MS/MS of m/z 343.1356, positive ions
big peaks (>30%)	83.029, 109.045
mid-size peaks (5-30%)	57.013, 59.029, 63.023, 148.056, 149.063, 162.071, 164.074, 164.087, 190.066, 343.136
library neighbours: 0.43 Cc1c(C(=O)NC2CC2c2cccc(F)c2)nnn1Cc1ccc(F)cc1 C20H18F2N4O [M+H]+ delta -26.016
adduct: [M+H]+
candidate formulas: C12H18N6O6 (-1.3 ppm), C18H16F2N4O (-2.6 ppm), C14H27ClO5S (+4.5 ppm); 33 CHNOPSFCl formulas within 5 ppm
formula: C18H16F2N4O
precursor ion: C18H17F2N4O+
fragments: 109.045 C7H6F+
diagnostic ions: 109.045 = fluorobenzyl
smiles: Cc1ccc(F)cc1-n1nnc(C(=O)NCc2ccccc2F)c1C
instrument: Orbitrap ID-X, MSn scans merged into one pseudo-MS2
collision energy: merged NCE 20/30/40/60
